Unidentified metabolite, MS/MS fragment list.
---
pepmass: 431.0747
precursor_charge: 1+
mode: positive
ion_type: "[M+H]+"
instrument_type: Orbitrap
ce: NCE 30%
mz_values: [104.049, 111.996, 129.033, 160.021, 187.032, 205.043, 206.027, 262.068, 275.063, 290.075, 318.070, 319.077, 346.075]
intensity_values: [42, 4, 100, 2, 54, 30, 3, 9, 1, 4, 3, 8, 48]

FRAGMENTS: 346.075 C18H12N5OS+, 290.075 C17H12N3S+, 111.996 C3H2N3S+
FORMULA: C21H14N6OS2
RDBE: 18
SMILES: c1(-c2csc(-n3[nH]c(-c4ccccc4)c(N=Nc4nccs4)c3=O)n2)ccccc1
NAME: BTSA1
